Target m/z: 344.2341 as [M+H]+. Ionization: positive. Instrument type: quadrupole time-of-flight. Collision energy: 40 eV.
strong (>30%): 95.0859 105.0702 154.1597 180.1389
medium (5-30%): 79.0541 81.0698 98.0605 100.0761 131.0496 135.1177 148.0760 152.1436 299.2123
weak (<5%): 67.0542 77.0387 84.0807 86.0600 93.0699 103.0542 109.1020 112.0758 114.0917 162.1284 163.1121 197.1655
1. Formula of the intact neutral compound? C20H29N3O2
2. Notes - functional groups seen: amide; urea; benzene ring; piperidine
3. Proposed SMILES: c1cc(CC(N)=O)ccc1CNC(=O)N1CCCC(C2CCCC2)C1
